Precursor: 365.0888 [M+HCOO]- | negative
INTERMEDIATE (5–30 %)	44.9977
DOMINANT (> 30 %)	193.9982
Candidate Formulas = C10H22Cl2N2O5 (+0.1 ppm), C9H22ClN2O6P (+0.6 ppm), C14H16ClF3N2O (+0.8 ppm), C10H9FN10O2 (+3.7 ppm), C14H13FN4O4 (-4.6 ppm); 40 CHNOPSFCl formulas within 5 ppm
Formula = C14H16ClF3N2O
Fragments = 193.9982 C7H4ClF3N-
Rdbe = 6
Smiles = O=C(Nc1ccc(Cl)c(C(F)(F)F)c1)NC1CCCCC1
Instrument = Orbitrap ID-X
Collision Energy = NCE 60%
